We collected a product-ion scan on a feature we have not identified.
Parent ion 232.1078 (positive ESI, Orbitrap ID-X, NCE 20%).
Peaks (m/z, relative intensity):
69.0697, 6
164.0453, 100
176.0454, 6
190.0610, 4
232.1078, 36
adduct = [M+H]+
formula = C12H13N3O2
name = 1-(1-cyclopropylethyl)-1H-pyrazolo[3,4-b]pyridine-5-carboxylic acid
smiles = CC(C1CC1)n1ncc2cc(C(=O)O)cnc21
